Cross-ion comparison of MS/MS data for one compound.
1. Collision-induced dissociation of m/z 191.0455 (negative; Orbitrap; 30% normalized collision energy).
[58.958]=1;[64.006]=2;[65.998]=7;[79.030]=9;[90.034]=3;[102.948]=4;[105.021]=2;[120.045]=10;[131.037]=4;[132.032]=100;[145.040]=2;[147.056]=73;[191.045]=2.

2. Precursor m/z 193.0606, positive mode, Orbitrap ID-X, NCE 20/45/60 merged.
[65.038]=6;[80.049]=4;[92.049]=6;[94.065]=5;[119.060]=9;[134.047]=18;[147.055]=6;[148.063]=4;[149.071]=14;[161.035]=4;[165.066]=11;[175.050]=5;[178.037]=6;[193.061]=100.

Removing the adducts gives 192.0528 from 191.0455 as [M-H]-, 192.0533 from 193.0606 as [M+H]+.
{"formula": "C9H8N2O3", "fragments": "from the [M+H]+ precursor, 178.037 C8H6N2O3+, 165.066 C8H9N2O2+, 149.071 C8H9N2O+, 134.047 C7H6N2O+, 119.060 C7H7N2+", "name": "4-hydroxy-1-methyl-1H-indazole-6-carboxylic acid", "smiles": "Cn1ncc2c(O)cc(C(=O)O)cc21"}
